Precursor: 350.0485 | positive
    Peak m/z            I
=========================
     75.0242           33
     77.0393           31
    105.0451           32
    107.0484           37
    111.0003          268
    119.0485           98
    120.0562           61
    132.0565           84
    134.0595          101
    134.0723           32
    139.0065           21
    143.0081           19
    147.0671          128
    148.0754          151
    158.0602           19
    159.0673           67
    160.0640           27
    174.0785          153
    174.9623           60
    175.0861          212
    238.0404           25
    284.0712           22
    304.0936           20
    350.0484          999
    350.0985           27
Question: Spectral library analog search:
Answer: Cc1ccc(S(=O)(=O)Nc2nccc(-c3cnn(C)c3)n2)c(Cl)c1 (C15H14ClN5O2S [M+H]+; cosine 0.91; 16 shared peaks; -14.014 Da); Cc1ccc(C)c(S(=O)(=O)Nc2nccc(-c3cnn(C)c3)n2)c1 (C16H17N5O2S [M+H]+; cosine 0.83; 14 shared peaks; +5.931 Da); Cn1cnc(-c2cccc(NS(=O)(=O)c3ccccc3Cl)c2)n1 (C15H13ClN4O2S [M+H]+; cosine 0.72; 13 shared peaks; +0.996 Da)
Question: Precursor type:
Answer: [M+H]+
Question: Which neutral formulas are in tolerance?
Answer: C9H16ClNO11 (+0.1 ppm), C13H14Cl2F5N (-3.2 ppm), C14H12ClN5O2S (+3.4 ppm), C13H13F2NO6S (-5.6 ppm), C7H12F5NO9 (-5.7 ppm); 114 CHNOPSFCl formulas within 10 ppm
Question: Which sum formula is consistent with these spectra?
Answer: C14H12ClN5O2S
Question: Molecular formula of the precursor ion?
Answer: C14H13ClN5O2S+
Question: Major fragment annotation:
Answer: 174.9623 C6H4ClO2S+; 159.0673 C8H7N4+; 147.0671 C7H7N4+; 111.0003 C6H4Cl+; 77.0393 C6H5+; 75.0242 C6H3+
Question: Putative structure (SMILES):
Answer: Cn1cc(-c2ccnc(NS(=O)(=O)c3ccc(Cl)cc3)n2)cn1
Question: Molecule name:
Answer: 4-chloro-N-[4-(1-methyl-1H-pyrazol-4-yl)pyrimidin-2-yl]benzene-1-sulfonamide
Question: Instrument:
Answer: Bruker timsTOF Pro 2
Question: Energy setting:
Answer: 20/40/60 eV combined
